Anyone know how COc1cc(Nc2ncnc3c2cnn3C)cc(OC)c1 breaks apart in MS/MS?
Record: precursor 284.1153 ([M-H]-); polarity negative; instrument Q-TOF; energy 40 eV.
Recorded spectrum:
253.061 (999), 268.085 (613), 211.026 (169), 210.079 (75), 226.073 (53), 238.037 (34), 212.058 (30)
